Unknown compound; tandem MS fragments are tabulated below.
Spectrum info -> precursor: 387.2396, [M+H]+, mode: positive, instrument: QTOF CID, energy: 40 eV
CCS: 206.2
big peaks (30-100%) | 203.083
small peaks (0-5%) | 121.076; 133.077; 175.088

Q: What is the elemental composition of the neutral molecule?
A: C21H30N4O3
Q: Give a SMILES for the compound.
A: O1CCC(CN2CCN(C(=O)c3ccc4c(c3)NC(=O)CCN4C)CC2)CC1
